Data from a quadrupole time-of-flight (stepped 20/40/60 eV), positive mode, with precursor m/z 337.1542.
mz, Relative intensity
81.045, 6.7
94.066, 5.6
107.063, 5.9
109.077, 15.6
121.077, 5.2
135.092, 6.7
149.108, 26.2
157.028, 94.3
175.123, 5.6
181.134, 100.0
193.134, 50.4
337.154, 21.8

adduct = [M+H]+
candidate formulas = C15H21ClN6O (+1.1 ppm), C12H24F4N2O2S (-7.6 ppm), C10H18F6N6 (-8.3 ppm); 53 CHNOPSFCl formulas within 10 ppm
formula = C15H21ClN6O
fragments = 193.134 C11H17N2O+, 181.134 C10H17N2O+, 157.028 C5H6ClN4+
smiles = c1nn(CC)cc1C1OCCCC1CNc1ncnc(N)c1Cl
name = 5-chloro-N4-{[(2R,3S)-2-(1-ethyl-1H-pyrazol-4-yl)oxan-3-yl]methyl}pyrimidine-4,6-diamine
